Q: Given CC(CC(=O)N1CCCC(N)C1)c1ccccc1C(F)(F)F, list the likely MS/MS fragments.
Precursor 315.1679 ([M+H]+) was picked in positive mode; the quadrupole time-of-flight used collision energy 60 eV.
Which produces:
large: 77.0392 / 133.0448 [C9H6F+] / 147.0631 / 153.0514 [C9H7F2+] / 159.0421 [C8H6F3+]. medium: 82.0644 [C5H8N+] / 84.0796 [C5H10N+] / 85.0762 [C4H9N2+] / 109.0446 [C7H6F+] / 109.0560 / 115.0557 / 145.0448 [C10H6F+] / 148.0618 / 154.0648 [C11H8N+] / 173.0605.
Ion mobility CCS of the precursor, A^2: 166.0
